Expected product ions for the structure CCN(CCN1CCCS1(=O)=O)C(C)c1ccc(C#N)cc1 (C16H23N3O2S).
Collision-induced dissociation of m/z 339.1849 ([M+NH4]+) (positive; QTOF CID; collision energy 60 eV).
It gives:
Large [30-100%]: [123.092,128.050 [C9H6N+],130.065 [C9H8N+],144.081 [C10H10N+],145.077 [C9H9N2+],160.077,172.064,173.072]
